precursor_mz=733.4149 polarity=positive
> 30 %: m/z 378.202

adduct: [2M+Na]+
formula: C18H25N7O
instrument: Bruker timsTOF Pro 2
collision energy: 40 eV
ccs: 259.6
